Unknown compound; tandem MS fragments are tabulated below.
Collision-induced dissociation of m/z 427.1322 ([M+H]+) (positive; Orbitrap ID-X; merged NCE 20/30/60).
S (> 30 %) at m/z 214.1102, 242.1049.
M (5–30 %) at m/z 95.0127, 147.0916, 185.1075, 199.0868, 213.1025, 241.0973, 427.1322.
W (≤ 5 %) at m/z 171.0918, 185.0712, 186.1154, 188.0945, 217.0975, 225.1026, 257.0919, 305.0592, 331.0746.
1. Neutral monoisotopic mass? 426.1249
2. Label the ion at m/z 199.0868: C12H11N2O+
3. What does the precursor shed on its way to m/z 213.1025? C9H10O4S
4. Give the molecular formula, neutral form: C22H22N2O5S
5. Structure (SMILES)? COc1ccc(C)cc1S(=O)(=O)Nc1ccc2c(c1)N(C(=O)c1ccco1)CCC2
